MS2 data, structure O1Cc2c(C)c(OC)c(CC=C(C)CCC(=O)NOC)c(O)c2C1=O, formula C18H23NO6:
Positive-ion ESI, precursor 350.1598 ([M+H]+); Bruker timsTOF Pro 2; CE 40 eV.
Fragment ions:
**large (30-100%)** 207.065 [C11H11O4+], 159.045 [C10H7O2+]
**medium (5-30%)** 195.065 [C10H11O4+], 141.006, 149.059 [C9H9O2+]
**small (0-5%)** 257.117 [C16H17O3+]
Ion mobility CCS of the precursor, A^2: 185.8
